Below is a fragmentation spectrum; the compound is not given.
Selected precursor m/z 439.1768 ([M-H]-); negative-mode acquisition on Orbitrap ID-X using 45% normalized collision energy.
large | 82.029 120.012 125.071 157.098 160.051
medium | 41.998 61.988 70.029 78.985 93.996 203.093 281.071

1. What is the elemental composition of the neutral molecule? C18H28N6O5S
2. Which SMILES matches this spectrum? COCCN1CCN(C(=O)Nc2ccc(N3CCN(S(C)(=O)=O)CC3)nc2)CC1=O
